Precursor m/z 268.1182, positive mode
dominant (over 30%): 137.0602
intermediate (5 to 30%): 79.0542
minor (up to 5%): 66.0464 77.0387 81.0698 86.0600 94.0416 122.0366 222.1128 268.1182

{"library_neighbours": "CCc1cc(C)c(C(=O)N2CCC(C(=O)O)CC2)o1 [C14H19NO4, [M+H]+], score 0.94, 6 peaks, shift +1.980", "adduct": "[M+H]+", "formula": "C13H17NO5", "smiles": "CCc1cc(C)c(C(=O)N2CCOC(C(=O)O)C2)o1", "name": "4-(5-ethyl-3-methylfuran-2-carbonyl)morpholine-2-carboxylic acid", "instrument": "Bruker timsTOF Pro 2", "collision_energy": "stepped 20/40/60 eV", "ccs": "157.7"}
